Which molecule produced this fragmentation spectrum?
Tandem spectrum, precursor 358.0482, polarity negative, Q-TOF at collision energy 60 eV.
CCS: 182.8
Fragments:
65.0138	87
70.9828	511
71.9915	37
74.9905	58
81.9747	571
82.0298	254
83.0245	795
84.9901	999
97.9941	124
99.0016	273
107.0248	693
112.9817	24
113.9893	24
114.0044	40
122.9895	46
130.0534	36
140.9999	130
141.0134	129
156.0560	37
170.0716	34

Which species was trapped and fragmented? [M-H]-
What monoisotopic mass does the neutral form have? 359.0551
Precursor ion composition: C14H11F3N3O3S-
Propose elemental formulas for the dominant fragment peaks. 141.0134 C5H5N2OS-; 97.9941 C3H2N2S-; 84.9901 CF3O-; 81.9747 C3NS-
Calculated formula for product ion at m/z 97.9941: C3H2N2S-
Assign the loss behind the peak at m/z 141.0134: C9H6F3NO2
Formula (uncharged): C14H12F3N3O3S
Note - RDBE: 9
What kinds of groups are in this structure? amide; benzene ring; thiazole; trifluoromethyl
Structure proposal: CC(=O)Nc1nc(C(=O)NCc2ccccc2OC(F)(F)F)cs1
What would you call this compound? 2-acetamido-N-{[2-(trifluoromethoxy)phenyl]methyl}-1,3-thiazole-4-carboxamide
